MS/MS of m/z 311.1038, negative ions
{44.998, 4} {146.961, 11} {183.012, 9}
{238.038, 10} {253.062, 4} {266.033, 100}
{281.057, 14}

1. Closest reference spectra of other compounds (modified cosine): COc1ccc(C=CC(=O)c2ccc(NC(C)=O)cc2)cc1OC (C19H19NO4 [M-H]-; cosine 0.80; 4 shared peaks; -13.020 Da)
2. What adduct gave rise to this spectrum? [M-H]-
3. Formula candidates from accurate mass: C17H16N2O4 (+0.2 ppm), C14H20ClF3O2 (+2.2 ppm), C14H17FN2O5 (-3.4 ppm), C12H16F4N2O3 (+4.4 ppm); 24 CHNOPSFCl formulas within 5 ppm
4. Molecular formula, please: C17H16N2O4
5. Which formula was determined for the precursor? C17H15N2O4-
6. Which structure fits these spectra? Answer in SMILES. COc1ccc(-c2nc3ccc(NC(C)=O)cc3o2)cc1OC
7. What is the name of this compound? N-[2-(3,4-dimethoxyphenyl)-1,3-benzoxazol-6-yl]acetamide
8. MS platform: Orbitrap ID-X
9. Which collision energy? NCE 60%
